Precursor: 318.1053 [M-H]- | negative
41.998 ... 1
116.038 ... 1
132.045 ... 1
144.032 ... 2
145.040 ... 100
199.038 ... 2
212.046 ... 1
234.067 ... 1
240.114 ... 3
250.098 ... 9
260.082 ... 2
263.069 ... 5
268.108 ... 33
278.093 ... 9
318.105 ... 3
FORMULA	C16H15F2N3O2
FRAGMENTS	278.093 C16H12N3O2-, 268.108 C15H14N3O2-, 263.069 C15H9N3O2-, 250.098 C15H12N3O-, 145.040 C8H5N2O-
SMILES	O=C(c1cc2ccncc2c(=O)[nH]1)N1CCC2(CC1)CC2(F)F
INSTRUMENT	Orbitrap ID-X
COLLISION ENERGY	NCE 45%
